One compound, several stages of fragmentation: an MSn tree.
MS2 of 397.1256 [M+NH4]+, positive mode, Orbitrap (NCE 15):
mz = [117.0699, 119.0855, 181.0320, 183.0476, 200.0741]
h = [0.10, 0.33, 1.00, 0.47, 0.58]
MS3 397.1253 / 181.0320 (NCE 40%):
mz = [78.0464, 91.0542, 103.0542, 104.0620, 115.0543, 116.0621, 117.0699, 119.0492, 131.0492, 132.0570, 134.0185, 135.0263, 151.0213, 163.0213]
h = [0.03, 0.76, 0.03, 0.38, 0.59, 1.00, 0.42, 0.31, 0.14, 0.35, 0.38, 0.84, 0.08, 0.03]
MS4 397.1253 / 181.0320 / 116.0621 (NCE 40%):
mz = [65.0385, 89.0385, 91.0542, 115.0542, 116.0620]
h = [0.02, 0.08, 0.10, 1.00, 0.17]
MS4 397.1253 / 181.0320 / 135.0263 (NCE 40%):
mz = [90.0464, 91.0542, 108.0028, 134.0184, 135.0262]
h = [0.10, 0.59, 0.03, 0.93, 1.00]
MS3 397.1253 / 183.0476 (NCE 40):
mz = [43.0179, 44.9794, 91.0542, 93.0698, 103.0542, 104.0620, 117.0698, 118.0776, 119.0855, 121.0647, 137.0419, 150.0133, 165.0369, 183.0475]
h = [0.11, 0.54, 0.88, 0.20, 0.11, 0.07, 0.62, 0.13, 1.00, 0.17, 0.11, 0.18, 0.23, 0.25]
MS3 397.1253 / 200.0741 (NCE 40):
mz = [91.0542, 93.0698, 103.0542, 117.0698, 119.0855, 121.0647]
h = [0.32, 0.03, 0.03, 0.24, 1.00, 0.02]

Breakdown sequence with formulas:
C18H25N2O4S2+, minus C9H16N2O2S gives C9H9O2S+, minus HO2S gives C9H8+
C18H25N2O4S2+, minus C9H16N2O2S gives C9H9O2S+, minus CH2O2 gives C8H7S+
C18H25N2O4S2+, minus C9H14N2O2S gives C9H11O2S+
C18H25N2O4S2+, minus C9H11NO2S gives C9H14NO2S+
What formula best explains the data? C18H21NO4S2
Structure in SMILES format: O=S1(=O)Cc2ccccc2C(NS(=O)(=O)CCc2ccc(C)cc2)C1
